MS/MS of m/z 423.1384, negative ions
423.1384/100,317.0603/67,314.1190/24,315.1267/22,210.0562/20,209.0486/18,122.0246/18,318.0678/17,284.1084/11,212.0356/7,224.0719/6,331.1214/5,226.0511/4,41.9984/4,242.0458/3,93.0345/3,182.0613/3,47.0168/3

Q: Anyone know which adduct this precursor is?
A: [M-H]-
Q: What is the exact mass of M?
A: 424.1457
Q: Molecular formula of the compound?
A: C23H24N2O4S
Q: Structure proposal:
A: O=S(=O)(c1ccc(NC(=O)c2ccc(OCCc3ccccc3)cc2)cc1)N(C)C
Q: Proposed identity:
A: N-{4-[(dimethylamino)sulfonyl]phenyl}-4-(2-phenylethoxy)benzamide
Q: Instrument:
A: Orbitrap ID-X
Q: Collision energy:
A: NCE 20/45/60 merged
